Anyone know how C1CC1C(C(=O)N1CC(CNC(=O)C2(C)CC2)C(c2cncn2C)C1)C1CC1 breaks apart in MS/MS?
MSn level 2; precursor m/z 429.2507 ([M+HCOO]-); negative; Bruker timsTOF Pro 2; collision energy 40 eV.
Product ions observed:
intense, > 30 % at m/z 138.0923 [C8H12NO-] / 383.2456 [C22H31N4O2-] / 98.0604 [C5H8NO-] / 284.1766 [C17H22N3O-] / 244.1450 [C14H18N3O-].
moderate, 5–30 % at m/z 261.1731 [C14H21N4O-].
